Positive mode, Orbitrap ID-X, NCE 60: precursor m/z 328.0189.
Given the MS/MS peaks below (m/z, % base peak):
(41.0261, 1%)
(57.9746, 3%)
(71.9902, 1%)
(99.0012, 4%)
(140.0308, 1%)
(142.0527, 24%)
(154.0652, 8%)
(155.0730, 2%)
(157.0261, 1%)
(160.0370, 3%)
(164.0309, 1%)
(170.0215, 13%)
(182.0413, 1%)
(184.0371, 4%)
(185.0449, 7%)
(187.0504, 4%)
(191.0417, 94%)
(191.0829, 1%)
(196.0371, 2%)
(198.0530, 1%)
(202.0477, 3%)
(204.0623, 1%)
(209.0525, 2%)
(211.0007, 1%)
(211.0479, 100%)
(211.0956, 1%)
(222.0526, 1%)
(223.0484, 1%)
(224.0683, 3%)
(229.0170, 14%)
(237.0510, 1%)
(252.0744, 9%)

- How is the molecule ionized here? [M+H]+
- Chemical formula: C13H8F3N3S2
- Proposed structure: Cc1nnc(Sc2ccnc3cc(C(F)(F)F)ccc23)s1
